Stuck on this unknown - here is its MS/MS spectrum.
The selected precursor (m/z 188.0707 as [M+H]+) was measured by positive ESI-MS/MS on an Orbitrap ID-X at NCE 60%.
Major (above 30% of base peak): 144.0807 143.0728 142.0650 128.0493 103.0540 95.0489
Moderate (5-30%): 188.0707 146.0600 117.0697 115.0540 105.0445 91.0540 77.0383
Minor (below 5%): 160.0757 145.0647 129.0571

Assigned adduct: [M+H]+. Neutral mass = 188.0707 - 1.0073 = 187.0634 Da.
Candidates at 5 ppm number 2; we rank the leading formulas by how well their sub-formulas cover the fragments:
C11H9NO2 +0.5 ppm, 99%
C6H12F3NS -4.4 ppm, 0%
Unlike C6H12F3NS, C11H9NO2 can explain m/z 144.0807, namely as C10H10N+.
The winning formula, C11H9NO2, shows a +0.5 ppm deviation and RDBE 8.
Subformula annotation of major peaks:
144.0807 C10H10N+, loss of carbon dioxide (CO2)
143.0728 C10H9N+, loss of CHO2
142.0650 C10H8N+, loss of formic acid (or H2O + CO) (CH2O2)
128.0493 C9H6N+, loss of C2H4O2
77.0383 C6H5+, loss of C5H5NO2; phenyl
Portions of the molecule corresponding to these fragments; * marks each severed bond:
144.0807 *c1ccc2nc(C)ccc2c1
143.0728 *c1ccc2nc(C)ccc2c1
142.0650 *c1ccc2nc(C)ccc2c1
128.0493 *c1ccc2nc(*)ccc2c1
Our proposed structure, Cc1ccc2cc(C(=O)O)ccc2n1, matches the formula C11H9NO2.
